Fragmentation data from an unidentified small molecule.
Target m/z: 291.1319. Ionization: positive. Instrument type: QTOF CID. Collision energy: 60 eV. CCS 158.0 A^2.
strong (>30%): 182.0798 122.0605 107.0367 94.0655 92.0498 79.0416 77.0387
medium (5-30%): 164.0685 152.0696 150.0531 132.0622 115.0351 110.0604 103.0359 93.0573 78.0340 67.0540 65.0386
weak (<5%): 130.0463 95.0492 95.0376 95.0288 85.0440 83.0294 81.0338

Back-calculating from [M+H]+, 291.1319 - 1.0073 yields a neutral mass of 290.1246 Da.
28 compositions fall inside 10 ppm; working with C13H17F3N2O2 (+1.4 ppm; RDBE 5).
Breaking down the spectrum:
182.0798 C7H11F3NO+, loss of C6H7NO
122.0605 C7H8NO+, loss of C6H10F3NO
107.0367 C6H5NO+, loss of C7H13F3NO
94.0655 C6H8N+, loss of C7H10F3NO2
92.0498 C6H6N+, loss of C7H12F3NO2
79.0416 C5H5N+, loss of C8H13F3NO2
77.0387 C6H5+, loss of C7H13F3N2O2
Matched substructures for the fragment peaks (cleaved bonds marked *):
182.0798 *CN1CCC(O)(C(F)(F)F)CC1
122.0605 *Cc1cccc(OC)n1
107.0367 *c1cccc(OC)n1
94.0655 *Cc1cccc(*)n1
Formula C13H17F3N2O2 - structure C(F)(F)(F)C1(O)CCN(Cc2cccc(OC)n2)CC1.
Remember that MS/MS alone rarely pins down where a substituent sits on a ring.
